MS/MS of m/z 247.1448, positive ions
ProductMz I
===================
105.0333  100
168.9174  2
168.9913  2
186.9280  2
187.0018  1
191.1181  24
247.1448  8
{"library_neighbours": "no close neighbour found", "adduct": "[M+H]+", "formula": "C14H18N2O2", "fragments": "191.1181 C11H15N2O+, 105.0333 C7H5O+", "class": "Benzene and substituted derivatives / Benzoic acids and derivatives", "smiles": "CCC(=O)N1CCN(C(=O)c2ccccc2)CC1", "name": "Sunifiram", "instrument": "Orbitrap ID-X", "collision_energy": "NCE 20%"}
